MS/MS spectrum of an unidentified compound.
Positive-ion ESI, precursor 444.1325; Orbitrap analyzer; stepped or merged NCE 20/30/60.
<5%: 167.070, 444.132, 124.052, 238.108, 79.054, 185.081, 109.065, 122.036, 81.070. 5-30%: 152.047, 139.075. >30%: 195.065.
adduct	[M+H]+
formula	C22H22ClN3O5
smiles	COc1cc(C(=O)NCCn2nc(-c3ccc(Cl)cc3)ccc2=O)cc(OC)c1OC
